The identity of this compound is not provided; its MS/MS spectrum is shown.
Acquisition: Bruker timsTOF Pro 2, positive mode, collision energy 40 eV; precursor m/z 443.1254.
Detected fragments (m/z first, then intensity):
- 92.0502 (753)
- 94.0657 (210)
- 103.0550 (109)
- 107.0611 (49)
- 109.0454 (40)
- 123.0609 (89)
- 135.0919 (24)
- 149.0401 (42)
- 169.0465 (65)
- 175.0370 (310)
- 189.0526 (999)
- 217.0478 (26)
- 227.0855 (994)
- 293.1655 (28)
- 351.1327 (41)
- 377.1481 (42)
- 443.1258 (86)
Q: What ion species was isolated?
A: [M+H]+
Q: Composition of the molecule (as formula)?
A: C20H21F3N2O4S
Q: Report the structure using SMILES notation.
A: O=C(CCc1ccccc1OC(F)(F)F)N(Cc1cccnc1)C1CCS(=O)(=O)C1
